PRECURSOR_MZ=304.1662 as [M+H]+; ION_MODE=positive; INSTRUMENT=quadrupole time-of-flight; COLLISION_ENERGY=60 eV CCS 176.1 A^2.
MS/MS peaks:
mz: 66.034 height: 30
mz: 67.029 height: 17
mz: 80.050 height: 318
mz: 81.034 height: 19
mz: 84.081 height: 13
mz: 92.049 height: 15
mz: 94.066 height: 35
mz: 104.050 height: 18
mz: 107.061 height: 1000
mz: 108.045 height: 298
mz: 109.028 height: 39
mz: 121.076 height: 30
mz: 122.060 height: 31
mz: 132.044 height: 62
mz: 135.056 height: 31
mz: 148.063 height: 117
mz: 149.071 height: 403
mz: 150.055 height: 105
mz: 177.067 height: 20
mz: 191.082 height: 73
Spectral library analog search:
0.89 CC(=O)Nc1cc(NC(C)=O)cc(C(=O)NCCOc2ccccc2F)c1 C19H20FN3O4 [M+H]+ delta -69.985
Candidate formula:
C16H21N3O3
Notes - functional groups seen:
amide, benzene ring, piperidine
Candidate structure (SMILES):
CC(=O)Nc1cc(NC(C)=O)cc(C(=O)N2CCCCC2)c1
